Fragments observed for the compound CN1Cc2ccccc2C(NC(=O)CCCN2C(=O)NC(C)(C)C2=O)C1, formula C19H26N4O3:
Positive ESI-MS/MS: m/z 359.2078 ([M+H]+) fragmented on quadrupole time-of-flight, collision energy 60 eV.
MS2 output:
#Mass,relative abundance
77.0384,3
103.0548,7
105.0704,17
130.0656,11
131.0731,11
144.0813,100
146.0969,13
